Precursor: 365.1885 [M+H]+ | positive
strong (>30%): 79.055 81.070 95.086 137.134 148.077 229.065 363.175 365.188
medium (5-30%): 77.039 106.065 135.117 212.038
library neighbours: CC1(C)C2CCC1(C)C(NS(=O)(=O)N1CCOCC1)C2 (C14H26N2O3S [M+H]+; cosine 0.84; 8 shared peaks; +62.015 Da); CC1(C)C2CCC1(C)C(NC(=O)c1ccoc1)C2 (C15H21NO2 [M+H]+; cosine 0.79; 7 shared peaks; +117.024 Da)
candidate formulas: C19H28N2O3S (-2.3 ppm), C16H29FN2O4S (-5.4 ppm), C22H24N2O3 (+6.9 ppm); 60 CHNOPSFCl formulas within 10 ppm
formula: C19H28N2O3S
groups: amide, sulfonamide, benzene ring
smiles: CC(=O)Nc1cc(S(=O)(=O)NC2C3(C)CCC(C3)C2(C)C)ccc1C
instrument: Bruker timsTOF Pro 2
collision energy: stepped 20/40/60 eV
ccs: 198.1
